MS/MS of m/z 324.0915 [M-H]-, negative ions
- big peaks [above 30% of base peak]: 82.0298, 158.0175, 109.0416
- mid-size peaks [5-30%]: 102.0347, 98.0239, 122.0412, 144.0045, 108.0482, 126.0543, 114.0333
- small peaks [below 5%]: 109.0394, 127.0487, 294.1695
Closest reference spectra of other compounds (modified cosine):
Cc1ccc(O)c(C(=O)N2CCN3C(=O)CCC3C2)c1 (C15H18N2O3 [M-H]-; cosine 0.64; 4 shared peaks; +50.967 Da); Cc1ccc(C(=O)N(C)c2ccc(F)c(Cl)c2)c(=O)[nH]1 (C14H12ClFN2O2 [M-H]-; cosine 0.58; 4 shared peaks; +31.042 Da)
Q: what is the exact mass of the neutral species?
325.0993
Composition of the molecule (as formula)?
C15H17ClFN3O2
What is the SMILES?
O=C1CCC(C(=O)NC2CCN(c3ccc(Cl)c(F)c3)C2)N1
MS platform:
Bruker timsTOF Pro 2
Which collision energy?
60 eV
Collision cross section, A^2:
179.6
